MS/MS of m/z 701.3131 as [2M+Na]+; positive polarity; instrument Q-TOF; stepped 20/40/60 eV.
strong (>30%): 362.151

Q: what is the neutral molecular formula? C16H25N3O3S. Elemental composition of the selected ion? C32H50N6NaO6S2+. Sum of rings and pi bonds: 6.
